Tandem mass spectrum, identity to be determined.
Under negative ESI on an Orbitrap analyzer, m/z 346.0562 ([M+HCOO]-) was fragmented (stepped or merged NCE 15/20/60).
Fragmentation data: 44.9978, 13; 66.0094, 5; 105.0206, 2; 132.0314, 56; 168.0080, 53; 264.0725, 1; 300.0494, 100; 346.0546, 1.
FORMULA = C10H12ClN5O4
SMILES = Nc1nc(Cl)nc2c1ncn2C1OC(CO)C(O)C1O
NAME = 2-Chloroadenosine
